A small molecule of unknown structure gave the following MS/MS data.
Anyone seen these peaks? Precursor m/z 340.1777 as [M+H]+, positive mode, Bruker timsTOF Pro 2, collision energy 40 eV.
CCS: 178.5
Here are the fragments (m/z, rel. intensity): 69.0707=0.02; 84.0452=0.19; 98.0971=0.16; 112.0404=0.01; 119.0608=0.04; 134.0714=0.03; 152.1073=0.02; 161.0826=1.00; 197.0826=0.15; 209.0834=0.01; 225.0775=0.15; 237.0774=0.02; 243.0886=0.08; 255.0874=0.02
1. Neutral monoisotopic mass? 339.1695
2. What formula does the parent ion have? C18H22N5O2+
3. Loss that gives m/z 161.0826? C10H13NO2
4. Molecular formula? C18H21N5O2
5. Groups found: amide, lactam, benzene ring
6. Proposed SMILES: O=C(Nc1ccccc1-c1nnc[nH]1)C1CC(=O)N(C2CCCC2)C1
7. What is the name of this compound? 1-cyclopentyl-5-oxo-N-[2-(4H-1,2,4-triazol-3-yl)phenyl]pyrrolidine-3-carboxamide
